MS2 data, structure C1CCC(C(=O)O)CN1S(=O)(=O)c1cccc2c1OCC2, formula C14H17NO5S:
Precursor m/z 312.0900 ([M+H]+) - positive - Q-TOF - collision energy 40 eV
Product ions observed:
# S [>30%]
91.0546 [C7H7+] / 119.0497 [C8H7O+] / 135.0444 / 183.0114 [C8H7O3S+]
# M [5-30%]
185.0088 / 212.0377 [C9H10NO3S+] / 214.1228 / 266.0840 [C13H16NO3S+]
CCS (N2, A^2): 161.3
